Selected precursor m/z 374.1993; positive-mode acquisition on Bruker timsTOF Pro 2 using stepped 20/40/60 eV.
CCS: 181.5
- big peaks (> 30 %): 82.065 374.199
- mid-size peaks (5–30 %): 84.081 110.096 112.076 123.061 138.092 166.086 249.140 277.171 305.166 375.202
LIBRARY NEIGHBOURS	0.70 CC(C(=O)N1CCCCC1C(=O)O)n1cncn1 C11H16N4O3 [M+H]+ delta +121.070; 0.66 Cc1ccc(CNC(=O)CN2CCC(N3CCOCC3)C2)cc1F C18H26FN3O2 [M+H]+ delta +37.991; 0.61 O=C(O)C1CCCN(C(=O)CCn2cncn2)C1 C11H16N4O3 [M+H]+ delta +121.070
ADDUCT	[M+H]+
CANDIDATE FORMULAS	C11H26ClF2N9O (+0.9 ppm), C19H24FN5O2 (+1.7 ppm), C16H30F3NO3S (+5.8 ppm), C14H30F2N3O4P (-5.8 ppm), C17H32N3O2PS (-8.7 ppm); 53 CHNOPSFCl formulas within 10 ppm
FORMULA	C19H24FN5O2
FRAGMENTS	138.092 C8H12NO+, 123.061 C8H8F+, 82.065 C5H8N+
SMILES	CC(C(=O)N1CCC(C(=O)NCCc2ccccc2F)CC1)n1cncn1
